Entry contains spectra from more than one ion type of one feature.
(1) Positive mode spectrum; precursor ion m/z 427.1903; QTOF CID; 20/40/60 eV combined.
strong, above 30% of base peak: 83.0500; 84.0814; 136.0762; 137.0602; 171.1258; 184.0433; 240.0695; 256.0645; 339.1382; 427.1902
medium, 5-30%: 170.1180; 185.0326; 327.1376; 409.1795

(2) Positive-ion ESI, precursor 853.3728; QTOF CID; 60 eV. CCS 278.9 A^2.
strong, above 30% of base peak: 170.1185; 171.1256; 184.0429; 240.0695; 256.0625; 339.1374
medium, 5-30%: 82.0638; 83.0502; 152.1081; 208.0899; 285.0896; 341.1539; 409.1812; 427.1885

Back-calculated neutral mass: 426.1830 from 427.1903 as [M+H]+, 426.1828 from 853.3728 as [2M+H]+.
Q: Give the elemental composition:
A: C20H30N2O6S
Q: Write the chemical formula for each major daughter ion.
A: from the [M+H]+ precursor, 240.0695 C11H14NO3S+, 184.0433 C8H10NO2S+, 171.1258 C9H17NO2+, 136.0762 C8H10NO+, 84.0814 C5H10N+
Q: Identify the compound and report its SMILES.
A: CCC(=O)NCc1cc(S(=O)(=O)N2CC(C)(C)OC3(CCOC3)C2)ccc1OC
